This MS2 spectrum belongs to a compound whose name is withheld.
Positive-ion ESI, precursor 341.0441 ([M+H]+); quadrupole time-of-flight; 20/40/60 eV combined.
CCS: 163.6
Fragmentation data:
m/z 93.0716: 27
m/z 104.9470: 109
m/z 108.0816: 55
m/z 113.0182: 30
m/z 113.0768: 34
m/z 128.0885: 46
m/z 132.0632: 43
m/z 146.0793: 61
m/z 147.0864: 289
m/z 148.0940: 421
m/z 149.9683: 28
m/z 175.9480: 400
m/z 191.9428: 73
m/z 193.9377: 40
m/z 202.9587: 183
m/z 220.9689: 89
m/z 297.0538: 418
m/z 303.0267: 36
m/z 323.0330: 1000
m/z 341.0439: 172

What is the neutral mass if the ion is [M+H]+? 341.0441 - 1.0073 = 340.0368 Da.
Even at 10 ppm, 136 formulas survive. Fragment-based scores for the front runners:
C9H14ClF4N2O3P +0.5 ppm, 96%
C8H11Cl2FN8O2 +0.6 ppm, 94%
C11H14F2N2O4S2 +1.5 ppm, 99%
Formula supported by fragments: C11H14F2N2O4S2, +1.5 ppm, RDBE 5.
How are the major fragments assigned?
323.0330 C11H13F2N2O3S2+, loss of water (H2O)
297.0538 C10H15F2N2O2S2+, loss of carbon dioxide (CO2)
220.9689 C5H5N2O4S2+, loss of C6H10F2
191.9428 C4H2NO4S2+, loss of C7H13F2N
148.0940 C7H12F2N+, loss of C4H3NO4S2
146.0793 C7H10F2N+, loss of C4H5NO4S2
128.0885 C7H11FN+, loss of C4H4FNO4S2
Substructure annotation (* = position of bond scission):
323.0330 *C(=O)c1nscc1S(=O)(=O)N1CC(C)C(F)(F)C(C)C1
297.0538 *c1nscc1S(=O)(=O)N1CC(C)C(F)(F)C(C)C1
191.9428 *S(=O)(=O)c1csnc1C(=O)O
148.0940 *N1CC(C)C(F)(F)C(C)C1
These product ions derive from CC1CN(S(=O)(=O)c2csnc2C(=O)O)CC(C)C1(F)F, molecular formula C11H14F2N2O4S2.
